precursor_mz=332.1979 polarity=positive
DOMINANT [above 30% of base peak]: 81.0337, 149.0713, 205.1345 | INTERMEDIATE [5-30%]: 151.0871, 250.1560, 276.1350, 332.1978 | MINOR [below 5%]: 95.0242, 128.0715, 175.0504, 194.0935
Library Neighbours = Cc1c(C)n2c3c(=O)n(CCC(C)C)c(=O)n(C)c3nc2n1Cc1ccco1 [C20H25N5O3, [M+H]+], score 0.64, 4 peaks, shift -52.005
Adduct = [M+H]+
Candidate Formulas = C17H30ClNO3 (-2.4 ppm), C18H25N3O3 (+3.1 ppm), C16H22FN7 (-4.4 ppm), C18H25F4N (-5.1 ppm), C15H26F5NO (-8.6 ppm); 24 CHNOPSFCl formulas within 10 ppm
Formula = C18H25N3O3
Precursor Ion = C18H26N3O3+
Smiles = CC(C)(C)n1cc(C(=O)N(Cc2ccco2)CC2CCCO2)cn1
Instrument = Bruker timsTOF Pro 2
Collision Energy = 20 eV
Ccs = 182.8
